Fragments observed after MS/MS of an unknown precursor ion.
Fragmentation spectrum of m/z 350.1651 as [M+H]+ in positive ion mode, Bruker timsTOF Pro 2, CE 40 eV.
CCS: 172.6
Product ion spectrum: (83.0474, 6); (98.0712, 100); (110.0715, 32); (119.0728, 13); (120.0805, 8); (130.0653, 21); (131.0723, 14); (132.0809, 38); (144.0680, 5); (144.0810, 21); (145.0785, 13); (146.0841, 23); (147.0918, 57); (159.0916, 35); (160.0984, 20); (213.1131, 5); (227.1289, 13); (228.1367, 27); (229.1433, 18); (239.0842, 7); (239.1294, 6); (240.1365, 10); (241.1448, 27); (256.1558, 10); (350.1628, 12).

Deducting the [M+H]+ adduct from the precursor gives 350.1651 - 1.0073 = 349.1578 Da.
Formula: C16H23N5O2S, +1.7 ppm, RDBE 8 (one of 53 candidates at 10 ppm).
Peak-by-peak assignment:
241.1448 C14H17N4+, loss of C2H7NO2S
159.0916 C10H11N2+, loss of C6H13N3O2S
147.0918 C9H11N2+, loss of C7H13N3O2S
146.0841 C9H10N2+, loss of C7H14N3O2S
144.0810 C10H10N+, loss of C6H14N4O2S
132.0809 C9H10N+, loss of C7H14N4O2S
130.0653 C9H8N+, loss of C7H16N4O2S
110.0715 C5H8N3+, loss of C11H16N2O2S
98.0712 C4H8N3+, loss of C12H16N2O2S
Annotated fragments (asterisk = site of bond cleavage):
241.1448 *CCc1c(C*)cccc1NCc1n[nH]c(CC)n1
159.0916 *CNc1cccc2c1CCN(*)C2
147.0918 *Nc1cccc2c1CCN(*)C2
146.0841 *Nc1cccc2c1CCN(*)C2
This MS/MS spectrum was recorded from c1ccc2c(c1NCc1n[nH]c(CC)n1)CCN(S(=O)(=O)CC)C2, which has the formula C16H23N5O2S.
